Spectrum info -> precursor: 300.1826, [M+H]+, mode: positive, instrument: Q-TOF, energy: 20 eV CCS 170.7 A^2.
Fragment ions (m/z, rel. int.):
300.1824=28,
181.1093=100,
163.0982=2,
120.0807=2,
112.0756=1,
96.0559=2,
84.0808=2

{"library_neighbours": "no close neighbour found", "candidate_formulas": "C16H21N5O (+2.4 ppm), C12H26FNO6 (+3.0 ppm), C16H29NS2 (+3.9 ppm), C12H27ClFN3O2 (-7.6 ppm); 16 CHNOPSFCl formulas within 10 ppm", "formula": "C16H21N5O", "smiles": "CC(CNC(=O)C(C)n1cncn1)N1CCc2ccccc21"}
